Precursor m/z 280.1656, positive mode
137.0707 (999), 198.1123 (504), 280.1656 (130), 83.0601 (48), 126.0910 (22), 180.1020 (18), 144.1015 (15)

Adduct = [M+H]+
Candidate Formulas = C14H21N3O3 (+0.1 ppm), C12H23F2N3S (+0.9 ppm), C9H22ClN7O (+3.2 ppm), C8H22N7O2P (+3.8 ppm), C11H22FN3O4 (-4.0 ppm)
Formula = C14H21N3O3
Smiles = Cc1cnn(CCC(=O)N2CCC(CC(=O)O)CC2)c1
Instrument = Orbitrap ID-X
Collision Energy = NCE 20%
